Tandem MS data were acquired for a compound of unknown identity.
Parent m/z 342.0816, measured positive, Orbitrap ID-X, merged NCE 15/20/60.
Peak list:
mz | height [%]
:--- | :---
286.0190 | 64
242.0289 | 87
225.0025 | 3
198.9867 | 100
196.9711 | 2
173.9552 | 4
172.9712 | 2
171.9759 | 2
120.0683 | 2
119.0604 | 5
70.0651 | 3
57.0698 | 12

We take [M+H]+, so the intact neutral weighs 342.0816 - 1.0073 = 341.0743 Da.
The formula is C14H20BrN3O2 (+1.3 ppm, RDBE 6).
How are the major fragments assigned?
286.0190 C10H13BrN3O2+, loss of butene (C4H8)
242.0289 C9H13BrN3+, loss of C5H8O2 (Boc group as isobutene + CO2)
198.9867 C7H8BrN2+, loss of C7H13NO2
119.0604 C7H7N2+, loss of C7H14BrNO2
57.0698 C4H9+, loss of C10H12BrN3O2; butyl cation
Fragment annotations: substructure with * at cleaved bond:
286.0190 *OC(=O)N1CCN(c2ccc(Br)cn2)CC1
242.0289 *N1CCN(c2ccc(Br)cn2)CC1
57.0698 *C(C)(C)C
All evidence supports C14H20BrN3O2 with the connectivity CC(C)(C)OC(=O)N1CCN(c2ccc(Br)cn2)CC1.
